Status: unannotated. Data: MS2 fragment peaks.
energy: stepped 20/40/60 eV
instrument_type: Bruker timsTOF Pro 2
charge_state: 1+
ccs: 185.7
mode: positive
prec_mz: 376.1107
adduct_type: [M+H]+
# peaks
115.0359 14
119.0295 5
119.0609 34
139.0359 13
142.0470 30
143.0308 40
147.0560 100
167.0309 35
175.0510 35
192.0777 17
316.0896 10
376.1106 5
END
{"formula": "C18H15F2N3O4", "smiles": "O=C(O)CC(NC(=O)Cn1c(=O)[nH]c2ccccc21)c1ccc(F)cc1F"}
